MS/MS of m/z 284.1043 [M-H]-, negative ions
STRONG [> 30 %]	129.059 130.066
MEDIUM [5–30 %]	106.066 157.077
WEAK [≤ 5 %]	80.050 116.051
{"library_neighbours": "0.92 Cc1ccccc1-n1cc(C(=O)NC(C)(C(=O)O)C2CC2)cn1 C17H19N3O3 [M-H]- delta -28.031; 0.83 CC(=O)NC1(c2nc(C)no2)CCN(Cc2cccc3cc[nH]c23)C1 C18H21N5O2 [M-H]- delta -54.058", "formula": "C15H15N3O3", "fragments": "157.077 C10H9N2-", "groups": "carboxylic acid; amide; benzene ring; pyrazole", "smiles": "Cc1ccccc1-n1cc(C(=O)NC2(C(=O)O)CC2)cn1", "instrument": "Bruker timsTOF Pro 2", "collision_energy": "40 eV", "ccs": "177.0"}
